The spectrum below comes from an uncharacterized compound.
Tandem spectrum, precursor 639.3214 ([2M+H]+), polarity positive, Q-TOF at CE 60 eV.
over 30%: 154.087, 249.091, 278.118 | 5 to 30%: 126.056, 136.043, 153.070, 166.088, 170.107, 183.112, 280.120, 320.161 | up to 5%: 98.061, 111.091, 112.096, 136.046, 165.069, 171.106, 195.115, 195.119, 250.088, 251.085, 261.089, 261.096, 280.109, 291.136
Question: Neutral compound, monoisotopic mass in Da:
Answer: 319.1566
Question: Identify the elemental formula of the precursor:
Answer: C26H51N6O8S2+
Question: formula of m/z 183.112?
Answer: C9H15N2O2+
Question: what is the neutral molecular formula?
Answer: C13H25N3O4S
Question: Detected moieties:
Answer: amide; lactam; sulfonamide
Question: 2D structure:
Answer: CC(C)N(CCCNC(=O)C1CCC(=O)NC1)S(C)(=O)=O
